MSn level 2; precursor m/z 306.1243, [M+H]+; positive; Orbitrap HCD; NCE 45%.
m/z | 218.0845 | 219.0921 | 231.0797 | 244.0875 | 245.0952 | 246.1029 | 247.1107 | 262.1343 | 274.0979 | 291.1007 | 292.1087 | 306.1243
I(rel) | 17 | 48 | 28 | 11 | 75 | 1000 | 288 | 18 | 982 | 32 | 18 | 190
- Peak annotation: 291.1007 C17H13N3O2+, 274.0979 C17H12N3O+, 246.1029 C16H12N3+
- Peak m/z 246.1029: C16H12N3+
- Losses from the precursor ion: CH3 (a methyl radical) to 291.1007; CH4O (methanol) to 274.0979
- Which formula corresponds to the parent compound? C18H15N3O2
- What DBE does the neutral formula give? 13
- Which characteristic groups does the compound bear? ester, methoxy, benzene ring, imidazole
- Structure, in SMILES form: COC(=O)c1c(-c2ccccc2)nc2n(C)c3ccccc3n12
